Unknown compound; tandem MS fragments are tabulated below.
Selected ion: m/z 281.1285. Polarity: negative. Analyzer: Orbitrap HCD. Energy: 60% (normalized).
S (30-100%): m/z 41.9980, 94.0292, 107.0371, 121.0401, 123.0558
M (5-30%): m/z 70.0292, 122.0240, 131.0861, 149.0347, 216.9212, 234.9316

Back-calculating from [M-H]-, 281.1285 + 1.0073 yields a neutral mass of 282.1358 Da.
Exam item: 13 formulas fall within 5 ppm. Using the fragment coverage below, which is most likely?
C10H15FN8O +1.7 ppm, 87%
C7H16F2N8O2 -2.3 ppm, 73%
C17H18N2O2 -3.7 ppm, 96%
C8H20FN6O2P -4.1 ppm, 73%
Final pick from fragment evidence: C17H18N2O2, at -3.7 ppm, RDBE 10.
What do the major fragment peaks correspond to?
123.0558 C6H7N2O-, loss of C11H10O
121.0401 C6H5N2O-, loss of C11H12O
107.0371 C6H5NO-, loss of C11H12NO
94.0292 C5H4NO-, loss of C12H13NO
41.9980 CNO-, loss of C16H17NO; cyanate
For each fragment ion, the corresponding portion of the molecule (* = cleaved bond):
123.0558 *NCc1cncc(O)c1
121.0401 *NCc1cncc(O)c1
107.0371 *Cc1cncc(O)c1
94.0292 *c1cncc(O)c1
The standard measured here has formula C17H18N2O2 and structure CC1(c2ccccc2)CC1C(=O)NCc1cncc(O)c1.
